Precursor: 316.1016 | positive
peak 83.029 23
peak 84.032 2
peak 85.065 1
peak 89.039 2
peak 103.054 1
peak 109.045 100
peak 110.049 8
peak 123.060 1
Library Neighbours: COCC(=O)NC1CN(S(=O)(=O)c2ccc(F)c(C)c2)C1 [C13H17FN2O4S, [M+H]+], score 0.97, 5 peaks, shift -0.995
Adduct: [M+H]+
Neutral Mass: 315.0941
Candidate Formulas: C14H18FNO4S (+0.8 ppm), C9H22ClN5OS2 (-3.5 ppm), C9H19ClFN5O2S (+3.6 ppm), C15H11F2N5O (+3.7 ppm), C11H22FNO4S2 (-9.9 ppm); 46 CHNOPSFCl formulas within 10 ppm
Formula: C14H18FNO4S
Groups: amide; sulfone; benzene ring; aryl fluoride
Smiles: O=C(CS(=O)(=O)Cc1cccc(F)c1)NCC1CCCO1
Instrument: Bruker timsTOF Pro 2
Collision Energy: 60 eV
Ccs: 166.6
